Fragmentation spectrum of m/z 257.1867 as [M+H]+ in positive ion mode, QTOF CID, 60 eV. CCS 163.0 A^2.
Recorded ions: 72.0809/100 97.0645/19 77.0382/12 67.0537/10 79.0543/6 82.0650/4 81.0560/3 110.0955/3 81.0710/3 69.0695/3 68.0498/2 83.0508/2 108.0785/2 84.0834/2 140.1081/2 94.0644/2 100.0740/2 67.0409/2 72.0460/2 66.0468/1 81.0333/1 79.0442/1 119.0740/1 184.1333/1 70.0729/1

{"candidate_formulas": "C13H24N2O3 (+2.9 ppm), C11H21FN6 (-6.8 ppm), C13H24F4 (-7.8 ppm)", "formula": "C13H24N2O3", "diagnostic_ions": "72.0809 = valine immonium", "smiles": "C1N(C(=O)C(N)C(C)C)CCOC12CCOCC2", "name": "(2S)-2-amino-1-{1,9-dioxa-4-azaspiro[5.5]undecan-4-yl}-3-methylbutan-1-one"}
